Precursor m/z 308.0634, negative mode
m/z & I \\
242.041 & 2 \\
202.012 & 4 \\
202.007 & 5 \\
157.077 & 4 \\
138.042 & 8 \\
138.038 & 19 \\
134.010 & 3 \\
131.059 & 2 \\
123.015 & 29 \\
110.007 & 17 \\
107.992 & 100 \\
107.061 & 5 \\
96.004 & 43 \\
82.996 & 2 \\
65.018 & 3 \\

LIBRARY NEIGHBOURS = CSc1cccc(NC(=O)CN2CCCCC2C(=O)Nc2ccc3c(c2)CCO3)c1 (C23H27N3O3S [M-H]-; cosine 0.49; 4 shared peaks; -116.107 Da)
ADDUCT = [M-H]-
NEUTRAL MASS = 309.0703
CANDIDATE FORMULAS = C7H15F4N5S2 (+0.6 ppm), C14H16ClN3OS (+1.3 ppm), C10H6F3N9 (+2.8 ppm), C19H13ClFN (-4.5 ppm), C8H18ClF2N3O3S (-6.1 ppm); 60 CHNOPSFCl formulas within 10 ppm
FORMULA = C14H16ClN3OS
SMILES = CCN(Cc1ccc(Cl)s1)C(=O)c1cc(C2CC2)[nH]n1
INSTRUMENT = Bruker timsTOF Pro 2
COLLISION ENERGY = 60 eV
CCS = 175.2
